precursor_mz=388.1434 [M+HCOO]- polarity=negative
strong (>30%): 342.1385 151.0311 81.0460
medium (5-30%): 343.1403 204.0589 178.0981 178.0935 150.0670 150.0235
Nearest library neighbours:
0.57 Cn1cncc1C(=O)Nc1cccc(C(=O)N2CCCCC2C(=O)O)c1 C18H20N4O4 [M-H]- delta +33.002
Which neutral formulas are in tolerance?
C17H18FN5O2 (+2.2 ppm), C13H26FNO6S (-3.8 ppm), C17H27ClNO2P (-4.7 ppm), C14H22FN5O2S (-7.7 ppm); 50 CHNOPSFCl formulas within 10 ppm
Chemical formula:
C17H18FN5O2
Annotate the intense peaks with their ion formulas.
342.1385 C17H17FN5O2-; 204.0589 C10H7FN3O-; 178.0981 C9H12N3O-; 151.0311 C7H4FN2O-; 81.0460 C4H5N2-
Which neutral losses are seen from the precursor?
CH2O2 (formic acid from the adduct) to 342.1385
RDB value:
11
Output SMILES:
Cn1cc(C(=O)NC2CCN(c3nc4c(F)cccc4o3)CC2)cn1
Instrument:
Bruker timsTOF Pro 2
Energy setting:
40 eV
CCS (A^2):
197.6
